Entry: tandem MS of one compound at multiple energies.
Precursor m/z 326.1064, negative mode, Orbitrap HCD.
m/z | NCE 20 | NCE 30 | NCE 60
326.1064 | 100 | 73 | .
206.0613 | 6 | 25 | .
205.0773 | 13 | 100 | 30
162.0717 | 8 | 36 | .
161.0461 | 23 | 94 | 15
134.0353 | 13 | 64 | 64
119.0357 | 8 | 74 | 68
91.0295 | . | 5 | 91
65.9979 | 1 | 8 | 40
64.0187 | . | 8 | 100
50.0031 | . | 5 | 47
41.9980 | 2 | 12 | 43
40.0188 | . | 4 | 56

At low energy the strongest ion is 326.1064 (C16H13FN5O2-), but at high energy 64.0187 (C4H2N-) outgrows it.
adduct	[M-H]-
formula	C16H14FN5O2
smiles	N(C(=O)Cc1nnc(-c2cnccn2)o1)C(C)c1ccc(F)cc1
name	N-[1-(4-FLUOROPHENYL)ETHYL]-2-[5-(PYRAZIN-2-YL)-1,3,4-OXADIAZOL-2-YL]ACETAMIDE
